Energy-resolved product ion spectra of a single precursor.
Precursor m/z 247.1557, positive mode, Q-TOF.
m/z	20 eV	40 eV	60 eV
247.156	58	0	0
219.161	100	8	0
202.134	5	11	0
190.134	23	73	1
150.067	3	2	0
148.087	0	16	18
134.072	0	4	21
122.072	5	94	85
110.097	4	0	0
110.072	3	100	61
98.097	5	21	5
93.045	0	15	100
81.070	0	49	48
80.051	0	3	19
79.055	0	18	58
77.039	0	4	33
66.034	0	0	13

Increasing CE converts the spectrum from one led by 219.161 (C12H19N4+) to one led by 93.045 (C5H5N2+).
ADDUCT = [M+H]+
FRAGMENTS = 219.161 C12H19N4+, 202.134 C12H16N3+, 190.134 C11H16N3+, 148.087 C8H10N3+, 134.072 C7H8N3+, 122.072 C6H8N3+, 110.072 C5H8N3+, 98.097 C6H12N+
FORMULA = C13H18N4O
SMILES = Cc1ccnc(N2CC(=O)NC3CCCCC32)n1
